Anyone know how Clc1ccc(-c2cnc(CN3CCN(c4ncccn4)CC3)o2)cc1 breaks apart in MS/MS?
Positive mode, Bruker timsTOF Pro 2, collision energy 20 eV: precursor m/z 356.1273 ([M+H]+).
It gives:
* 356.127|65
* 192.022|94
* 177.114|100
* 163.099|5
* 137.016|4
* 122.072|8
CCS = 191.6
